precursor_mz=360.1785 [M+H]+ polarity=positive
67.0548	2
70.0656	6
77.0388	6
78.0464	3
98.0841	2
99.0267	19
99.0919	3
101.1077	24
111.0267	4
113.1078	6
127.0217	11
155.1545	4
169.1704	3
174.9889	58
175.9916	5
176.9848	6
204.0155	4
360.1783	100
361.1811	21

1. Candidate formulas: C16H29N3O2S2 (+3.1 ppm), C15H31ClFNO3S (+4.2 ppm), C15H28F3NO3S (-8.3 ppm); 56 CHNOPSFCl formulas within 10 ppm
2. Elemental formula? C16H29N3O2S2
3. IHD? 4
4. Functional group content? tertiary amine; sulfonamide; piperazine; thiophene
5. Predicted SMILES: CCc1ccc(S(=O)(=O)NCC(C(C)C)N2CCN(C)CC2)s1
6. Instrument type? Bruker timsTOF Pro 2
7. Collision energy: stepped 20/40/60 eV
8. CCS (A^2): 183.7
